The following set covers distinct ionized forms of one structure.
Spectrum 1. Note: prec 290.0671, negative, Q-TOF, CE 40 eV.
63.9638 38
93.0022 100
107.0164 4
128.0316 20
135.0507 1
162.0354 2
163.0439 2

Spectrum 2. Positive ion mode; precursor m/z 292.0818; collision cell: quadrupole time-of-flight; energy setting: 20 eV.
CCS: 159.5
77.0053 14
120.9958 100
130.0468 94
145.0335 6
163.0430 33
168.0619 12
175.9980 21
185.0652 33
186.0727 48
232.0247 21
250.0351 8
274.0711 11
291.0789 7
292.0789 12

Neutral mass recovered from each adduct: 291.0744 from 290.0671 as [M-H]-, 291.0745 from 292.0818 as [M+H]+.
- Composition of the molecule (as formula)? C12H15F2NO3S
- Give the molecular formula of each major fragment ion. from the [M+H]+ precursor, 232.0247 C9H8F2NO2S+, 186.0727 C9H10F2NO+, 163.0430 C6H11O3S+, 130.0468 C6H6F2N+, 120.9958 C3H5O3S+
- Which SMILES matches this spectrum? CC(C)S(=O)(=O)C(C)C(=O)Nc1cc(F)ccc1F
